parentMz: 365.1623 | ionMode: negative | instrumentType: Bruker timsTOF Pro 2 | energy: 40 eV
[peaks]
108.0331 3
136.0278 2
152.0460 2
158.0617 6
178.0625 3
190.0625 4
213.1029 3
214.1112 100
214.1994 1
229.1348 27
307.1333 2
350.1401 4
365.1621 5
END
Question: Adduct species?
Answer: [M-H]-
Question: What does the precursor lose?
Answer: CH3 (a methyl radical) to 350.1401
Question: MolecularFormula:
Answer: C20H22N4O3
Question: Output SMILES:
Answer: COc1ccc2[nH]cc(C3CCN(C(=O)c4cc(C(N)=O)c[nH]4)CC3)c2c1
